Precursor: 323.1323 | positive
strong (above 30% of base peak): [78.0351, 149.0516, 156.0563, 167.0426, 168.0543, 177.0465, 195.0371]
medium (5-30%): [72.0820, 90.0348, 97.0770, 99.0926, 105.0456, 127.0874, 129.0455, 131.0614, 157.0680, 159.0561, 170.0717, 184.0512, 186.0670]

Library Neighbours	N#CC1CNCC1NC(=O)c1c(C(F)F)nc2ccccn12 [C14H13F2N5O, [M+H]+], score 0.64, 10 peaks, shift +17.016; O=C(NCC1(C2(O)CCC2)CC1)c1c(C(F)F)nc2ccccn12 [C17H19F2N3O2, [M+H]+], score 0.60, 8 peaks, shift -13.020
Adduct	[M+H]+
Candidate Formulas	C12H17F3N4O3 (-0.8 ppm), C15H16F2N4O2 (+2.8 ppm), C15H19FN4OS (-4.2 ppm), C14H20F2O6 (+6.9 ppm), C12H22F4O3S (+7.6 ppm); 50 CHNOPSFCl formulas within 10 ppm
Formula	C15H16F2N4O2
Fragments	195.0371 C9H5F2N2O+; 170.0717 C10H8N3+; 168.0543 C10H6N3+; 167.0426 C8H5F2N2+; 127.0874 C6H11N2O+; 99.0926 C5H11N2+; 97.0770 C5H9N2+; 72.0820 C4H10N+
Rdbe	9
Smiles	CC1CN(C)C(=O)CN1C(=O)c1c(C(F)F)nc2ccccn12
Instrument	Bruker timsTOF Pro 2
Collision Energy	60 eV
Ccs	169.1
